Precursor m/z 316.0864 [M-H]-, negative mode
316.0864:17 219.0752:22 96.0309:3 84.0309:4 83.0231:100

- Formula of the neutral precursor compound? C14H15N5O2S
- Key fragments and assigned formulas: 219.0752 C9H9N5O2-, 96.0309 C2H2N5-, 84.0309 CH2N5-, 83.0231 CHN5-
- Identify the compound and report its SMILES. COc1cc(CNc2nn[nH]n2)ccc1OCc1cccs1
- Instrument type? Orbitrap ID-X
- Collision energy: NCE 20
